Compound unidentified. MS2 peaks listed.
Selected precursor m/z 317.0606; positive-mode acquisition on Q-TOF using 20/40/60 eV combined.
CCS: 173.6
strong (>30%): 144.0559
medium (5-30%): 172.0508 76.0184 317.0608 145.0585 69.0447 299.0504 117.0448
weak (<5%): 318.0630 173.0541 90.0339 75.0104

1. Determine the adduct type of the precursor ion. [M+H]+
2. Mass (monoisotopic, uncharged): 316.0527
3. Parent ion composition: C15H11ClFN4O+
4. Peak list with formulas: 172.0508 C9H6N3O+; 144.0559 C8H6N3+; 76.0184 C5H2N+
5. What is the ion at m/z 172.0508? C9H6N3O+
6. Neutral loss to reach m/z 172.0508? C6H5ClFN
7. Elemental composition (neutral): C15H10ClFN4O
8. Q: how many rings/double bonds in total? 12
9. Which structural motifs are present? amide; benzene ring; pyridine; pyrazole; aryl fluoride; aryl chloride
10. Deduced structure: O=C(Nc1cc(F)cc(Cl)c1)c1cc(-n2cccn2)ccn1
